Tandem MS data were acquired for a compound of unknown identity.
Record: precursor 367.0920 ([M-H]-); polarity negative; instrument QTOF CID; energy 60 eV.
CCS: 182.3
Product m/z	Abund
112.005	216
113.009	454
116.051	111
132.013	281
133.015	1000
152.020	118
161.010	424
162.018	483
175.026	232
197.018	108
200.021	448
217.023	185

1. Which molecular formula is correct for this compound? C17H15F3N2O4
2. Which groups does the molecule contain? ester; amide; methoxy; benzene ring; pyridine; trifluoromethyl
3. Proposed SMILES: COC(=O)C(Cc1ccccc1)NC(=O)c1ccc(C(F)(F)F)[nH]c1=O
4. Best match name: methyl (2S)-2-{[2-oxo-6-(trifluoromethyl)-1,2-dihydropyridin-3-yl]formamido}-3-phenylpropanoate
